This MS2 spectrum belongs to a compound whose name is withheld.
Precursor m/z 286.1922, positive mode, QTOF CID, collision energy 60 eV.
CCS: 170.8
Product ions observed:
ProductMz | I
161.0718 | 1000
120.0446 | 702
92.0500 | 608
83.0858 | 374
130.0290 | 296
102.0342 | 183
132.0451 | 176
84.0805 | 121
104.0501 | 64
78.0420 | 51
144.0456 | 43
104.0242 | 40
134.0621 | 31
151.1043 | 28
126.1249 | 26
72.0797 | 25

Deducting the [M+H]+ adduct from the precursor gives 286.1922 - 1.0073 = 285.1849 Da.
A 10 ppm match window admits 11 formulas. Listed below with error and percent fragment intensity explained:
C17H23N3O +2.8 ppm, 97%
C15H28NO2P -3.0 ppm, 56%
C10H20FN9 +8.3 ppm, 89%
The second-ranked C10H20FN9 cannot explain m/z 144.0456, whereas C17H23N3O assigns it as C9H6NO+.
best_formula=C17H23N3O ppm_error=+2.8 rdbe=8
MS2 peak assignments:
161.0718 C9H9N2O+, loss of C8H15N
144.0456 C9H6NO+, loss of C8H18N2
130.0290 C8H4NO+, loss of C9H20N2
84.0805 C5H10N+, loss of C12H14N2O
83.0858 C6H11+, loss of C11H13N3O
Annotated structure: 2-{[(1-cyclobutylethyl)(methyl)amino]methyl}-3-methyl-3,4-dihydroquinazolin-4-one (C17H23N3O), CC(C1CCC1)N(C)Cc1nc2ccccc2c(=O)n1C
